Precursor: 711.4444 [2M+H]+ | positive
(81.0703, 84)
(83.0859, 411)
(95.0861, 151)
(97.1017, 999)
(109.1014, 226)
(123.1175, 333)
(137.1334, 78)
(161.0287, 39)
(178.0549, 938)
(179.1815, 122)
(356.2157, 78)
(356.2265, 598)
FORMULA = C19H33NO3S
GROUPS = amide, sulfone
SMILES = O=C(NCC1(C2CCCCC2)CCCCC1)C1CCCCS1(=O)=O
INSTRUMENT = Bruker timsTOF Pro 2
COLLISION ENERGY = 60 eV
CCS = 272.4
